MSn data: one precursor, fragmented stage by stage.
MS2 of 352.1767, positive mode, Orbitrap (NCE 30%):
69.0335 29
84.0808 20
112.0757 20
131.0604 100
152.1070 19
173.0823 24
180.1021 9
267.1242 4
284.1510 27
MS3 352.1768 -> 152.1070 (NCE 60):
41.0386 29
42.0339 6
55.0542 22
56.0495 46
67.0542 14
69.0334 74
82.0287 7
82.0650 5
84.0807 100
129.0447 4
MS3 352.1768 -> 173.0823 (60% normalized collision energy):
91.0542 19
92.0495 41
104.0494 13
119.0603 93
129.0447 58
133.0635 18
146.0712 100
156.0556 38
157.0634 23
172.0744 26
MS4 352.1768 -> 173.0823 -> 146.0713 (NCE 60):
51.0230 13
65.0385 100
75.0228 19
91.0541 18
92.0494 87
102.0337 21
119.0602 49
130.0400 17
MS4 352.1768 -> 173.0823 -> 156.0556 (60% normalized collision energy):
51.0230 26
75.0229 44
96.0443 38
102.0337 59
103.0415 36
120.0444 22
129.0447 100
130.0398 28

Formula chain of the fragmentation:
C19H22N5O2+ -(C10H8N4O)-> C9H14NO+
C19H22N5O2+ -(C10H13NO2)-> C9H9N4+ -(CHN)-> C8H8N3+
C19H22N5O2+ -(C10H13NO2)-> C9H9N4+ -(H3N)-> C9H6N3+
What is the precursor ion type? [M+H]+. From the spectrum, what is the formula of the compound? C19H21N5O2. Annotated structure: O=C(C1CC1)N1CCCC(c2nc(Cc3ccc4[nH]ncc4c3)no2)C1.
